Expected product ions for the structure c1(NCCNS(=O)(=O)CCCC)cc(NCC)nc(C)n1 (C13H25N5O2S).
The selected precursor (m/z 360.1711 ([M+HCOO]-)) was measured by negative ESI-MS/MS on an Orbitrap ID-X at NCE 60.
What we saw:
[44.998 = 23, 61.970 = 10, 63.962 = 32, 69.045 = 3, 78.973 = 16, 79.980 = 100, 82.040 = 3, 110.071 = 3, 122.059 = 8, 123.067 = 13, 136.043 = 71, 137.082 = 4, 151.098 = 72, 165.113 = 5, 166.108 = 2, 194.140 = 47]
